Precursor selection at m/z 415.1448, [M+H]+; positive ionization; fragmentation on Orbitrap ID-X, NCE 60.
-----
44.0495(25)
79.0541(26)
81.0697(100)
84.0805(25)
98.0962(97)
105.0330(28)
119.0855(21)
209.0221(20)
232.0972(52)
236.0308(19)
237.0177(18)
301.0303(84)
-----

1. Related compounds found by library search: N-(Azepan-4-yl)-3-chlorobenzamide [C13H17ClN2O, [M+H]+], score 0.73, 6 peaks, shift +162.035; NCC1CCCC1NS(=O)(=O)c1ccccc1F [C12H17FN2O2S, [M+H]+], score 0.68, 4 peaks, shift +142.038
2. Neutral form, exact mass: 414.1378
3. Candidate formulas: C21H18N8S (0.0 ppm), C12H22Cl2F2N10 (+0.3 ppm), C17H20F6N2O3 (-0.7 ppm), C15H25F2N2O7P (+1.9 ppm), C17H26ClF3N2O2S (+4.7 ppm); 91 CHNOPSFCl formulas within 5 ppm
4. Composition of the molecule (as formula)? C17H20F6N2O3
5. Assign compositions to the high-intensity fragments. 301.0303 C11H7F6O3+; 232.0972 C13H14NO3+; 105.0330 C7H5O+; 98.0962 C6H12N+; 84.0805 C5H10N+; 81.0697 C6H9+; 79.0541 C6H7+; 44.0495 C2H6N+
6. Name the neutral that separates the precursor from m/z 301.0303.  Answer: C6H14N2
7. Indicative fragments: 105.0330 = benzoyl, 84.0805 = tetrahydropyridinium (piperidine type)
8. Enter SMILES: O=C(NCC1CCCCN1)c1cc(OCC(F)(F)F)ccc1OCC(F)(F)F
9. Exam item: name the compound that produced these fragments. flecainide
